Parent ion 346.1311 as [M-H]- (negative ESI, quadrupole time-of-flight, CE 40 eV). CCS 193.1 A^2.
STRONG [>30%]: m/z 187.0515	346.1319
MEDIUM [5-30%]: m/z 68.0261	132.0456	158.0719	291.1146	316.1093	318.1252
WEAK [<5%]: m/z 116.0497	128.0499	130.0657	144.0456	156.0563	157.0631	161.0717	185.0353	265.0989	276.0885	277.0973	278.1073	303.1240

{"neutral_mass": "347.1382", "precursor_ion": "C19H16N5O2-", "fragments": "318.1252 C19H16N3O2-; 187.0515 C10H7N2O2-; 158.0719 C9H8N3-; 132.0456 C8H6NO-; 68.0261 C2H2N3-", "neutral_losses": "N2 (nitrogen) to 318.1252", "formula": "C19H17N5O2", "rdbe": "14", "groups": "amide, lactam, benzene ring", "smiles": "O=C(Nc1ccc2c(c1)C(=O)NCC2)c1ccc(Cn2cncn2)cc1"}
